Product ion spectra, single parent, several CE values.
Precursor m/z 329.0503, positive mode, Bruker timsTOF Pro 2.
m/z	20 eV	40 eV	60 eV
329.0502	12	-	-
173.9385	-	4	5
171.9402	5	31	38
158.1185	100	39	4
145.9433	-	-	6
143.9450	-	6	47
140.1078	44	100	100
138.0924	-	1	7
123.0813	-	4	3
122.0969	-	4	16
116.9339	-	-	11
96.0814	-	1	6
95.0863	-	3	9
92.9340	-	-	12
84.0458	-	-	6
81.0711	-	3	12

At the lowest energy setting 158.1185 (C8H16NO2+) is the base peak; at the highest, 140.1078 (C8H14NO+) is.
{"adduct": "[M+H]+", "formula": "C13H17BrN2O3", "smiles": "O=C(O)CCC1CCCCN1C(=O)c1cc(Br)c[nH]1"}
